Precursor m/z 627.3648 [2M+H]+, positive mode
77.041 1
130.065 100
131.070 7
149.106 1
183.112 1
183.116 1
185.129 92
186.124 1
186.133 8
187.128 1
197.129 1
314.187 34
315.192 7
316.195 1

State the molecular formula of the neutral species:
C18H23N3O2
Label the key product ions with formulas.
314.187 C18H24N3O2+; 185.129 C9H17N2O2+; 130.065 C9H8N+
Structure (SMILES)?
O=C(O)C1(CN2CCN(Cc3cc4ccccc4[nH]3)CC2)CC1
Instrument:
Bruker timsTOF Pro 2
Energy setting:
40 eV
Collision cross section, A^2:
281.1
